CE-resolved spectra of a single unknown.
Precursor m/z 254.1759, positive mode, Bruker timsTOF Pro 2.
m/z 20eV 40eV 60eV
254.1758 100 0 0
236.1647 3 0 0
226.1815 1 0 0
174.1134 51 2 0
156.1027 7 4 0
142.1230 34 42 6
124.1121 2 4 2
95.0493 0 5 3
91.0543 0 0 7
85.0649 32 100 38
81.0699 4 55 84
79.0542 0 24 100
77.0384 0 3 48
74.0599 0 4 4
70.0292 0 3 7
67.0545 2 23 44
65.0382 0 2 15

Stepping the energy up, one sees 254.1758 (C14H24NO3+) lose its lead to 79.0542 (C6H7+).
Adduct: [M+H]+
Fragments: 174.1134 C8H16NO3+; 142.1230 C8H16NO+; 85.0649 C5H9O+; 81.0699 C6H9+; 79.0542 C6H7+; 77.0384 C6H5+; 67.0545 C5H7+; 65.0382 C5H5+
Formula: C14H23NO3
Smiles: CC1CCC(C(=O)N2CCOC3(CCCC3)C2)O1
